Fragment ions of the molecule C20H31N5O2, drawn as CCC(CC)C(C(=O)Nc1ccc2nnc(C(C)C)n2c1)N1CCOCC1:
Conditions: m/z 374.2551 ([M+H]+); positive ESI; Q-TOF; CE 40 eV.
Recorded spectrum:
287.1877 : 2% "C16H23N4O+"
259.1921 : 13% "C15H23N4+"
203.0931 : 32% "C10H11N4O+"
177.1138 : 20% "C9H13N4+"
170.1543 : 100% "C10H20NO+"
134.0352 : 4%
126.0920 : 4% "C7H12NO+"
108.0560 : 3%
100.0761 : 4% "C5H10NO+"
CCS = 201.7
